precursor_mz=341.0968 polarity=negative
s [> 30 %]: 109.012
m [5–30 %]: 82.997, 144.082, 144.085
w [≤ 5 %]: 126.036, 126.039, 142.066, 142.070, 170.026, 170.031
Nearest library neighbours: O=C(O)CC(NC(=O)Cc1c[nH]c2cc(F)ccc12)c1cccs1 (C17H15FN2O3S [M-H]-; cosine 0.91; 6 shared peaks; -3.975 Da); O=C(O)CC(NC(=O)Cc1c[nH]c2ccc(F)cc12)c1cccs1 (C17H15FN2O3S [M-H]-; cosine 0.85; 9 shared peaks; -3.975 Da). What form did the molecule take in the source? [M-H]-. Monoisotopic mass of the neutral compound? 342.1038. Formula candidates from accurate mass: C18H18N2O3S (+0.8 ppm), C14H21ClF2O5 (-1.4 ppm), C14H18N2O8 (-6.5 ppm); 87 CHNOPSFCl formulas within 10 ppm. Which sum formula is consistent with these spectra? C18H18N2O3S. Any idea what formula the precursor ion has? C18H17N2O3S-. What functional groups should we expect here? carboxylic acid; amide; benzene ring; indole; thiophene. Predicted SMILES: c1ccc2c(CC(=O)NC(CC(=O)O)c3cccs3)c[nH]c2c1C. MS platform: Bruker timsTOF Pro 2. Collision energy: 60 eV. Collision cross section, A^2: 183.4.
